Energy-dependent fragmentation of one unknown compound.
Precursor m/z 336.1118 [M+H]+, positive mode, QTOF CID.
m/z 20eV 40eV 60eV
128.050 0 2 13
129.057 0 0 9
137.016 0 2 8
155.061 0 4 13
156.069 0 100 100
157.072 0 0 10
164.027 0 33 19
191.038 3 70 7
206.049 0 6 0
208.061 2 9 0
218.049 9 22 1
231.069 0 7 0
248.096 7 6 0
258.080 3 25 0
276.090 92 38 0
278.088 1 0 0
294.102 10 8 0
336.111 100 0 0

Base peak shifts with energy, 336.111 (C16H19ClN3O3+) first, then 156.069 (C10H8N2+) at the top of the ramp.
fragments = 294.102 C14H17ClN3O2+, 276.090 C14H15ClN3O+, 258.080 C14H13ClN3+, 218.049 C11H9ClN3+, 191.038 C10H8ClN2+, 156.069 C10H8N2+, 155.061 C10H7N2+, 128.050 C9H6N+
formula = C16H18ClN3O3
smiles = c1cn(-c2cccc(Cl)c2CNC(=O)C(C)(C)OC(C)=O)cn1
